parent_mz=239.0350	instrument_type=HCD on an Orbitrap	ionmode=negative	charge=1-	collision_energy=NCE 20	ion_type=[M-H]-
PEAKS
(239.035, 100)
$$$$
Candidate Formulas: C14H8O4 (+0.1 ppm), C6H10ClFN4O3 (-1.1 ppm), C7H8N6O2S (-2.8 ppm), C8H14Cl2N2O2 (-4.0 ppm), C7H5F5N4 (-4.8 ppm); 12 CHNOPSFCl formulas within 5 ppm
Formula: C14H8O4
